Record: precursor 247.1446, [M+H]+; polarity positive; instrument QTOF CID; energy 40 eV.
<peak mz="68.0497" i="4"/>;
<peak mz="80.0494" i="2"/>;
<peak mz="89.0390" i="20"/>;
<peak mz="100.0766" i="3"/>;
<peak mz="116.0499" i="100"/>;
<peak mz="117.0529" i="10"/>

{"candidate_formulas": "C14H18N2O2 (+2.0 ppm), C11H19FN2O3 (-2.6 ppm), C12H23O3P (-4.7 ppm), C9H18F4N2O (+7.3 ppm); 8 CHNOPSFCl formulas within 10 ppm", "formula": "C14H18N2O2", "fragments": "116.0499 C8H6N+; 89.0390 C7H5+; 68.0497 C4H6N+", "rdbe": "7", "smiles": "c1cc(CN2CC(OC)CC2CO)ccc1C#N"}
